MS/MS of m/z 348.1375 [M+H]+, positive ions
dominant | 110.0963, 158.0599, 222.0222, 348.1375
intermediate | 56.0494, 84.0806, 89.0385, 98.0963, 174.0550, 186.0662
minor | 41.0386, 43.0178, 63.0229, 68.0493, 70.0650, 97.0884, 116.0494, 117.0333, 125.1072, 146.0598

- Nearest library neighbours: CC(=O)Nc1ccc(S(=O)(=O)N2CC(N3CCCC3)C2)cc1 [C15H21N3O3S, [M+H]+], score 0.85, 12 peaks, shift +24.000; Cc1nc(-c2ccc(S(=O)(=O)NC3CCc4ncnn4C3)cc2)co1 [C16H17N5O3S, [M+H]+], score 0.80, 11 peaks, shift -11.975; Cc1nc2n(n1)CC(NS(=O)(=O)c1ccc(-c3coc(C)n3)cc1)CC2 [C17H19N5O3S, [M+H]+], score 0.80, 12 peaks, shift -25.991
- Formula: C17H21N3O3S
- Tentative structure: Cc1nc(-c2ccc(S(=O)(=O)N3CC(N4CCCC4)C3)cc2)co1
- Instrument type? Orbitrap ID-X, MSn scans merged into one pseudo-MS2
- Collision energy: NCE 20/30/40/60 merged
